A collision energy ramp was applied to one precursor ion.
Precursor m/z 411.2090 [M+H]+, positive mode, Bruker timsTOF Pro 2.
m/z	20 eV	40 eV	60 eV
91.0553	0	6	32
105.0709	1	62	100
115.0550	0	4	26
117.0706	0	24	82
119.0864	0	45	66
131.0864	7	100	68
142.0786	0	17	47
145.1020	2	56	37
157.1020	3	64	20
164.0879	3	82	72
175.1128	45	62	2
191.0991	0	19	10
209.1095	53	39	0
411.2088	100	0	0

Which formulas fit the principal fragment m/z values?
209.1095 C11H14FN2O+; 191.0991 C11H12FN2+; 164.0879 C10H11FN+
Based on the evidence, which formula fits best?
C24H27FN2O3
In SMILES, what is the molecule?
Cc1ccccc1C1(C(=O)NC2CCCN(c3ccccc3F)C2=O)CCOCC1
